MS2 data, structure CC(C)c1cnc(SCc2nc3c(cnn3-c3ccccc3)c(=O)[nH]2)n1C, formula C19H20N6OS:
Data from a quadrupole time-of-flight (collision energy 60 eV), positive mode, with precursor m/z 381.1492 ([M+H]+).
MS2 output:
+++ (>30%):
127.033 [C5H7N2S+]; 128.041 [C5H8N2S+]; 141.049 [C6H9N2S+]
++ (5-30%):
116.050; 155.064 [C7H11N2S+]; 156.072 [C7H12N2S+]; 186.067; 198.067
